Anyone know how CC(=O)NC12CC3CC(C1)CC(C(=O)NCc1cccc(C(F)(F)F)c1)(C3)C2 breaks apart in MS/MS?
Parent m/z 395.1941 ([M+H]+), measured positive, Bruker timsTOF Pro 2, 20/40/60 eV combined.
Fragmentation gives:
- large (above 30% of base peak): 395.196 [C21H26F3N2O2+],336.158 [C19H21F3NO+],159.042 [C8H6F3+]
- medium (5-30%): 375.189 [C21H25F2N2O2+],135.118,133.102,109.045 [C7H6F+]
- small (below 5%): 161.097
